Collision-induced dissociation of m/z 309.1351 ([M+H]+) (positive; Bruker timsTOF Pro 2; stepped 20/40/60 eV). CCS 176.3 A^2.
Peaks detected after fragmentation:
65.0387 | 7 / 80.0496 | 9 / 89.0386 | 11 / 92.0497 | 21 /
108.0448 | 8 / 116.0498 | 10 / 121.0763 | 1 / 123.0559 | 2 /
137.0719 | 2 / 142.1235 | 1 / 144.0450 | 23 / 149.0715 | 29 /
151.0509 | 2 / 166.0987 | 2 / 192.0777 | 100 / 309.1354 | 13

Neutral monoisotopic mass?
308.1273
Looking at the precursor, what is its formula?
C17H17N4O2+
Fragment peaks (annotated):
192.0777 C9H10N3O2+; 149.0715 C8H9N2O+; 144.0450 C9H6NO+; 116.0498 C8H6N+; 108.0448 C6H6NO+
m/z 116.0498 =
C8H6N+
Neutral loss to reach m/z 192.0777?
C8H7N
What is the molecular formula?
C17H16N4O2
Calculate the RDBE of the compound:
12
Functional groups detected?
amide, benzene ring, indole, pyrimidine
Predicted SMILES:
Cn1cnc2c(c1=O)CCN(C(=O)c1cc3ccccc3[nH]1)C2
